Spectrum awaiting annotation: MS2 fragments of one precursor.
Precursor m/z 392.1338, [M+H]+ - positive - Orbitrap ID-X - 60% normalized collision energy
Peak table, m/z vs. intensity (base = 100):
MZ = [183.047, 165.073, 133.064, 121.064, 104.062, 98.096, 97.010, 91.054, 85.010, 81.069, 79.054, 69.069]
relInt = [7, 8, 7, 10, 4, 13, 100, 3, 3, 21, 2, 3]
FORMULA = C20H25NO3S2
SMILES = CS(=O)(=O)c1ccc(CCC(=O)NCC2(c3cccs3)CCCC2)cc1
